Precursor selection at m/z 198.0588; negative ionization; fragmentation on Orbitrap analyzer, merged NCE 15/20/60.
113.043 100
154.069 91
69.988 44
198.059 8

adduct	[M-H]-
neutral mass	199.0667
candidate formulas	C4H14ClN5S (+1.2 ppm), C6H11F2NO4 (+2.3 ppm), C9H13NO2S (-3.1 ppm), C7H7F2N5 (-4.4 ppm)
formula	C9H13NO2S
precursor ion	C9H12NO2S-
fragments	154.069 C8H12NS-
smiles	Cc1nc(CC(C)C)c(C(=O)O)s1
